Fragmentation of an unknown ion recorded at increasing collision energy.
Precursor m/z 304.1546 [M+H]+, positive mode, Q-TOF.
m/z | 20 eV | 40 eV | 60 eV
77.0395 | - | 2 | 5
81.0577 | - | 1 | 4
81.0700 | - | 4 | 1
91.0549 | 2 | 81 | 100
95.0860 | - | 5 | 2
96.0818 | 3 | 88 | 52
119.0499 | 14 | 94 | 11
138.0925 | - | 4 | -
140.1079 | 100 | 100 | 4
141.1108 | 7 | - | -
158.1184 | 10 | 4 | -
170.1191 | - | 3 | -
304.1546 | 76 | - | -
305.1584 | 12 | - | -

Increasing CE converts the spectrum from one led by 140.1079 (C8H14NO+) to one led by 91.0549 (C7H7+).
Fragments: 140.1079 C8H14NO+; 119.0499 C8H7O+; 96.0818 C6H10N+; 91.0549 C7H7+
Formula: C17H21NO4
Smiles: C1CCC(CCC(=O)O)CN1C(=O)C1COc2ccccc21
